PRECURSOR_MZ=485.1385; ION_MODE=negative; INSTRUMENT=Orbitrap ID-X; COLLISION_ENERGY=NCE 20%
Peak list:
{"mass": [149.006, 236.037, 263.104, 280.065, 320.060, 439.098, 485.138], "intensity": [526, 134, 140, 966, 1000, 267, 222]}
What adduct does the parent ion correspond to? [M-H]-. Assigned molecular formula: C25H22N6O3S. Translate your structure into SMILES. CCOC(=O)c1ccccc1NC(=O)CSc1nnc2c3cc(-c4ccc(C)cc4)nn3ccn12.
